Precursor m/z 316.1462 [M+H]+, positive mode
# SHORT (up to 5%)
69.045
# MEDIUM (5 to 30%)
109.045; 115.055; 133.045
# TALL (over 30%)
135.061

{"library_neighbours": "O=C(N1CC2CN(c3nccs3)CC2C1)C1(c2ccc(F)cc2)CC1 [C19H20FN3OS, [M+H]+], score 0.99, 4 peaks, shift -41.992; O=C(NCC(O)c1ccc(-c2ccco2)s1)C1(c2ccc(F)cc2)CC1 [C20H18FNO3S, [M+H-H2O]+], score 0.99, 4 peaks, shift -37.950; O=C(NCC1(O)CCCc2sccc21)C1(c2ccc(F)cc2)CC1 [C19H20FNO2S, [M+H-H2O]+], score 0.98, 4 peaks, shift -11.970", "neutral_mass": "315.1383", "formula": "C17H18FN3O2", "fragments": "135.061 C9H8F+, 133.045 C9H6F+, 115.055 C9H7+, 109.045 C7H6F+", "diagnostic_ions": "109.045 = fluorobenzyl", "rdbe": "10", "smiles": "O=C(NC1CC(O)C1n1cccn1)C1(c2ccccc2F)CC1", "instrument": "Bruker timsTOF Pro 2", "collision_energy": "40 eV", "ccs": "167.5"}
